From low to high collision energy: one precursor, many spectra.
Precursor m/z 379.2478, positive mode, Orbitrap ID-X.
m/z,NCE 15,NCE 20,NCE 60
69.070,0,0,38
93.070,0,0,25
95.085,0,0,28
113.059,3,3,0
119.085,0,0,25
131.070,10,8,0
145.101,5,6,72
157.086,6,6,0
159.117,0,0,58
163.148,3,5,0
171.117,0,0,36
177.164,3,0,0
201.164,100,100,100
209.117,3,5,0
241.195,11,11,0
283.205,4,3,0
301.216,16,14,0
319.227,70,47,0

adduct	[M+H]+
fragments	319.227 C20H31O3+; 301.216 C20H29O2+; 241.195 C18H25+; 201.164 C15H21+; 171.117 C13H15+; 159.117 C12H15+; 145.101 C11H13+; 119.085 C9H11+
formula	C22H34O5
class	Lipids and lipid-like molecules > Prenol lipids > Diterpenoids
smiles	CC(=O)OCC1=CCC2C(C)(C)CCCC2(C)C12CCC(C)(CC(=O)O)O2
name	17-Acetoxygrindelic acid
